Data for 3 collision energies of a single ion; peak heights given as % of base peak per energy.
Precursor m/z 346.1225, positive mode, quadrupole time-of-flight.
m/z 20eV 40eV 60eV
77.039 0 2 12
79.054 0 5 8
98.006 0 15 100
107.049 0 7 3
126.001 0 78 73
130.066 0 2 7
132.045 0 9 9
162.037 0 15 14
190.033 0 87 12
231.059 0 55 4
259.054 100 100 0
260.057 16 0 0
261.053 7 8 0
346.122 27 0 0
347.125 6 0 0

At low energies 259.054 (C13H11N2O2S+) dominates the spectrum; 98.006 (C4H4NS+) does so at high energies.
ADDUCT: [M+H]+
FRAGMENTS: 259.054 C13H11N2O2S+; 231.059 C12H11N2OS+; 126.001 C5H4NOS+; 98.006 C4H4NS+; 77.039 C6H5+
FORMULA: C17H19N3O3S
SMILES: c1cc(NC(=O)c2cnc(C)s2)cc(C(=O)N2CCOCC2)c1C
